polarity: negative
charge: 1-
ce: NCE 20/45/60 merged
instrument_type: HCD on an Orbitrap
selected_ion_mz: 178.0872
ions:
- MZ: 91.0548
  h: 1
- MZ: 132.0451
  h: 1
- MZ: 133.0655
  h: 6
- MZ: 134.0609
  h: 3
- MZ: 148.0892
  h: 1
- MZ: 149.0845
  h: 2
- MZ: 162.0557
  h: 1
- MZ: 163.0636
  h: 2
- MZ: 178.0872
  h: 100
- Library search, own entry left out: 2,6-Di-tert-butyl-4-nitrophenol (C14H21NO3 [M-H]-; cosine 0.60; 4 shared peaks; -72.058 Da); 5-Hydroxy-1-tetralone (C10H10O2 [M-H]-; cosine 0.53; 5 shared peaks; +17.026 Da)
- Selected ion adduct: [M-H]-
- Formulas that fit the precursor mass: C10H13NO2 (-0.8 ppm), C5H14ClN5 (+3.9 ppm)
- What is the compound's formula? C10H13NO2
- Which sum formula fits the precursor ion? C10H12NO2-
- Annotated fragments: 133.0655 C9H9O-
- State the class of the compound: Monoterpenoids
- Functional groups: phenol, benzene ring
- Candidate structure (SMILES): Cc1cc(O)c(C(C)C)cc1N=O
